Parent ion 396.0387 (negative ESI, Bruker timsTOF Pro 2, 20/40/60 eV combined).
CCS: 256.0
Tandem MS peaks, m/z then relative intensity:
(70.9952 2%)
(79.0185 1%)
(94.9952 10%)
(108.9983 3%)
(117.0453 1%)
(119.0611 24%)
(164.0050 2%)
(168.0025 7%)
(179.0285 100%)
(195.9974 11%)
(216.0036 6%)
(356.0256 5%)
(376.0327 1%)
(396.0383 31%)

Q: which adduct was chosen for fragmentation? [M-H]-. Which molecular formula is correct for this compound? C17H14ClF2N3O2S. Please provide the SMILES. Cc1c(C(=O)NCC(F)(F)c2ccc(Cl)cc2)sc2ncn(C)c(=O)c12.
